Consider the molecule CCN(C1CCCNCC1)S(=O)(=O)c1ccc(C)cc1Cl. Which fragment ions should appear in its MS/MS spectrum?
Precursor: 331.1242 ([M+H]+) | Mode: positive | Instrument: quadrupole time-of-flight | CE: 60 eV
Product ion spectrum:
95.030=118,
98.097=999 C6H12N+,
130.987=53,
134.008=25
Collision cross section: 170.5
